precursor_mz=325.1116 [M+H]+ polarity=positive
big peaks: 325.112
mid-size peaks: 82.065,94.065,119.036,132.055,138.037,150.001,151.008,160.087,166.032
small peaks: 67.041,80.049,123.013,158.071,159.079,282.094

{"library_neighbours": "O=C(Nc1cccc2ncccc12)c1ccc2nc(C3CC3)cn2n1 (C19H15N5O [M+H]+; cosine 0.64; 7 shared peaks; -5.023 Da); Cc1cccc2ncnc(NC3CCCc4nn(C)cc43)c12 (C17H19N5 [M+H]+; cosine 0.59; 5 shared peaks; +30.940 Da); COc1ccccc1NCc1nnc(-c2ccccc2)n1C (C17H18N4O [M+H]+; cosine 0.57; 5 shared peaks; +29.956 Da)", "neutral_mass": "324.1045", "formula": "C17H16N4OS", "fragments": "166.032 C8H8NOS+, 160.087 C9H10N3+, 151.008 C7H5NOS+, 119.036 C7H5NO+, 94.065 C6H8N+", "smiles": "CSc1ccccc1NC(=O)c1ccc2nc(C3CC3)cn2n1", "instrument": "Orbitrap ID-X", "collision_energy": "merged NCE 20/45/60"}
